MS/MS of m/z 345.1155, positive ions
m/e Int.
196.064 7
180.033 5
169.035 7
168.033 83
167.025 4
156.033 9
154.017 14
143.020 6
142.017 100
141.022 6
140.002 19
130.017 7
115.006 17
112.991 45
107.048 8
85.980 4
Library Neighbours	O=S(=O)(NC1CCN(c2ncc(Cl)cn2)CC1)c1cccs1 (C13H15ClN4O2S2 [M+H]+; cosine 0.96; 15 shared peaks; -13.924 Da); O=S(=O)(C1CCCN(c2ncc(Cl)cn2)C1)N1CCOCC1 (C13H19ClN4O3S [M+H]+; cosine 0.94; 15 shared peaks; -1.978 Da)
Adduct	[M+H]+
Formula	C14H21ClN4O2S
Precursor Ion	C14H22ClN4O2S+
Fragments	168.033 C7H7ClN3+, 142.017 C5H5ClN3+, 112.991 C4H2ClN2+
Groups	sulfonamide, piperidine, pyrimidine, aryl chloride
Smiles	O=S(=O)(C1CCN(c2ncc(Cl)cn2)CC1)N1CCCCC1
Instrument	Bruker timsTOF Pro 2
Collision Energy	60 eV
Ccs	176.0
